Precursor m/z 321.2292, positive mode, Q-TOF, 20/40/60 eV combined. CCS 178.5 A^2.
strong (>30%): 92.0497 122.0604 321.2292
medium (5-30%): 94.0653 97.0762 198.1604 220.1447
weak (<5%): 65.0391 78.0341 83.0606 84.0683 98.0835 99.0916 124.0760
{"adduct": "[M+H]+", "neutral_mass": "320.2212", "formula": "C17H28N4O2", "smiles": "C(C)(CC)NC(=O)CN1CCN(Cc2cccnc2OC)CC1"}
